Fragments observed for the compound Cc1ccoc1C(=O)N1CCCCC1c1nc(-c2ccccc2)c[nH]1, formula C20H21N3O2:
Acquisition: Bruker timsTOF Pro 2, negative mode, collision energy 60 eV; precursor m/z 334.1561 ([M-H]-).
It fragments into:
156.0685(78)|157.0781(39)|167.0606(51)|182.0845(87)|183.0933(33)
193.0770(100)|207.0921(31)|209.1083(55)
